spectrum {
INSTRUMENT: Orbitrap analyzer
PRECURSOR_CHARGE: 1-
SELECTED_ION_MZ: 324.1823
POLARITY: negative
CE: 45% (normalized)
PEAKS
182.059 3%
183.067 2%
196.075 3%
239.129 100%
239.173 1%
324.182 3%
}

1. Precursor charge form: [M-H]-
2. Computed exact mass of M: 325.1903
3. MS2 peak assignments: 239.129 C14H15N4-; 196.075 C11H8N4-
4. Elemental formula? C18H23N5O
5. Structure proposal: CCCNC(=O)c1c(N)n(CC(C)C)c2nc3ccccc3nc12
